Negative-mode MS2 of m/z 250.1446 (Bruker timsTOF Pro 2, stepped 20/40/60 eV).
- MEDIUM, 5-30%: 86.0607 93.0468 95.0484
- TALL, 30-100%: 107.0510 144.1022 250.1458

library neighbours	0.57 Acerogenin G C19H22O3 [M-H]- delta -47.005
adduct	[M-H]-
formula	C14H21NO3
fragments	144.1022 C7H14NO2-, 107.0510 C7H7O-, 86.0607 C4H8NO-
smiles	OCCC1(NCc2ccc(O)cc2)CCOCC1
name	4-({[4-(2-hydroxyethyl)oxan-4-yl]amino}methyl)phenol
